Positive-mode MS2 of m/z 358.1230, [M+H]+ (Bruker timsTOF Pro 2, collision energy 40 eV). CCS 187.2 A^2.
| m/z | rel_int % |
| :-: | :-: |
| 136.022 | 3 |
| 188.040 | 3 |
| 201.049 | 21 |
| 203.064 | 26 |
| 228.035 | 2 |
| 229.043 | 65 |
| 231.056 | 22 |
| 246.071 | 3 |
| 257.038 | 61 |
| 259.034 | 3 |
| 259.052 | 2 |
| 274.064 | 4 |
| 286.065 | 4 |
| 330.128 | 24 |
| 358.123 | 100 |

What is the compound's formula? C18H19N3O3S. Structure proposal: Cc1nc(-c2ccco2)nc2sc(C(=O)NCC3CCOC3)c(C)c12.
